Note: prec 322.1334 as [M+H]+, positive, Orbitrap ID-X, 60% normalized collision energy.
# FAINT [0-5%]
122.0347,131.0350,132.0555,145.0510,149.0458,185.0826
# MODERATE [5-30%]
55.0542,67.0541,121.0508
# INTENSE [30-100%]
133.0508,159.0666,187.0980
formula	C14H19N5O2S
fragments	187.0980 C10H11N4+, 159.0666 C8H7N4+, 133.0508 C6H5N4+, 67.0541 C5H7+, 55.0542 C4H7+
smiles	CN(C1CCCN(c2nccc(C#N)n2)C1)S(=O)(=O)C1CC1
name	N-[1-(4-cyanopyrimidin-2-yl)piperidin-3-yl]-N-methylcyclopropanesulfonamide
